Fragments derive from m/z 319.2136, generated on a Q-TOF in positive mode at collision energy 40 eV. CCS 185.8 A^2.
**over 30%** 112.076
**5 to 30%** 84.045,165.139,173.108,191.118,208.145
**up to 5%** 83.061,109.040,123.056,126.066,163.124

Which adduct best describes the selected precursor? [M+H]+
Theoretical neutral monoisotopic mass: 318.2056
Elemental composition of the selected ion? C17H27N4O2+
Fragment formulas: 208.145 C11H18N3O+, 191.118 C11H15N2O+, 173.108 C11H13N2+, 112.076 C6H10NO+, 84.045 C4H6NO+
Give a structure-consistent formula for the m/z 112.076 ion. C6H10NO+
For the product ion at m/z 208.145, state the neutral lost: C6H9NO
Formula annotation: C17H26N4O2
Count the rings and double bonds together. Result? 7
Detected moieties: amide; lactam; pyrazole
Structure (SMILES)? CCN1CC(NC(=O)c2cn(C)nc2C2CCCCC2)CC1=O
Exam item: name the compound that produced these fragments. 3-cyclohexyl-N-(1-ethyl-5-oxopyrrolidin-3-yl)-1-methyl-1H-pyrazole-4-carboxamide
